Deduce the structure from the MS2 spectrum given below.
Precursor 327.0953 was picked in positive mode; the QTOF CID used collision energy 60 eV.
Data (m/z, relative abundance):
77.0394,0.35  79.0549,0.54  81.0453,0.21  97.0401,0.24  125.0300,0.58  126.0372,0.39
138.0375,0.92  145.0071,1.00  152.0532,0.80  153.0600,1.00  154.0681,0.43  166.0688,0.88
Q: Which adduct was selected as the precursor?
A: [M+H]+
Q: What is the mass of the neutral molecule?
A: 326.0871
Q: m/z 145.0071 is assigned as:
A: C4H5N2O2S+
Q: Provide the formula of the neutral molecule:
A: C13H18N4O2S2
Q: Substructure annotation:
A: sulfonamide, pyrazole, thiazole
Q: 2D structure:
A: Cn1cc(S(=O)(=O)NCCc2nc3c(s2)CCCC3)cn1
